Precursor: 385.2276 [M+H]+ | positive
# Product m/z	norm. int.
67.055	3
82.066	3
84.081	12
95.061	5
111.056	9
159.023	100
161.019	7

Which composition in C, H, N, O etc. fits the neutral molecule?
C18H32N4O3S
What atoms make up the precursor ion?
C18H33N4O3S+
Deduced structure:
c1(S(=O)(=O)N2CCC(NCC3CCOC3C(C)C)CC2)c(C)n[nH]c1C
What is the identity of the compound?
1-[(3,5-dimethyl-1H-pyrazol-4-yl)sulfonyl]-N-{[(2R,3R)-2-(propan-2-yl)oxolan-3-yl]methyl}piperidin-4-amine
MS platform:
Bruker timsTOF Pro 2
Collision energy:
60 eV
Collision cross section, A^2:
189.7
